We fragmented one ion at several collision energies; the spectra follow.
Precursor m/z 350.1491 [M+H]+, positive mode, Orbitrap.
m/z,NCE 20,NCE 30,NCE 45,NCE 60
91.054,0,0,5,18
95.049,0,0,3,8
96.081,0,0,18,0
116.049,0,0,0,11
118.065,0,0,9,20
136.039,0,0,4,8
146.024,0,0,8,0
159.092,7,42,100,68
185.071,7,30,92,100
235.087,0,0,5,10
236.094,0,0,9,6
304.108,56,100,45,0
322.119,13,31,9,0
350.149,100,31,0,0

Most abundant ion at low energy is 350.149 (C20H20N3O3+); at high energy it is 185.071 (C11H9N2O+).
Can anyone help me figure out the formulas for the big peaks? 322.119 C18H16N3O3+, 304.108 C18H14N3O2+, 185.071 C11H9N2O+, 159.092 C10H11N2+, 118.065 C8H8N+, 116.049 C8H6N+, 91.054 C7H7+
Give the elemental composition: C20H19N3O3
Inferred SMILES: c1(C(=O)OCC)cccc(NC(=O)c2cc(C)nn2-c2ccccc2)c1
Name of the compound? ETHYL 3-(3-METHYL-1-PHENYL-1H-PYRAZOLE-5-AMIDO)BENZOATE
